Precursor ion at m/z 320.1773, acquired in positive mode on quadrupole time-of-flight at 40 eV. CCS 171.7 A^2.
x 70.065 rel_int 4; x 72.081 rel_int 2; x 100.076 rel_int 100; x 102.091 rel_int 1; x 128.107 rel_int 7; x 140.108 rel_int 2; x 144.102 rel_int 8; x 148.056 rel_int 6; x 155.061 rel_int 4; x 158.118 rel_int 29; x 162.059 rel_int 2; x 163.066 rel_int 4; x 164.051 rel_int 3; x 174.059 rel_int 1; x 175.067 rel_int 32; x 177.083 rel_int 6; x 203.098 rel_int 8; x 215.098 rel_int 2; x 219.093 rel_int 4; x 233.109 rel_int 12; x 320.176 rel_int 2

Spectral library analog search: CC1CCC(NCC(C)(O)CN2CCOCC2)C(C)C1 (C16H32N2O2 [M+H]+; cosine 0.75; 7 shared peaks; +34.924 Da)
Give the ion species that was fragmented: [M+H]+
Which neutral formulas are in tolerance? C10H22FN9S (-0.8 ppm), C19H26ClNO (-0.8 ppm), C17H22FN3O2 (+1.3 ppm), C20H21N3O (+4.9 ppm), C10H19F2N9O (+6.1 ppm); 21 CHNOPSFCl formulas within 10 ppm
Predicted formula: C17H22FN3O2
Peak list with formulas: 233.109 C13H14FN2O+, 203.098 C12H12FN2+, 177.083 C10H10FN2+, 175.067 C10H8FN2+, 158.118 C8H16NO2+, 144.102 C7H14NO2+, 128.107 C7H14NO+, 100.076 C5H10NO+
Do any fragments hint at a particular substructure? 100.076 = methylene-morpholinium
How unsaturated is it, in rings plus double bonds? 8
Structural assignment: CC(O)(CNc1ccnc2c(F)cccc12)CN1CCOCC1
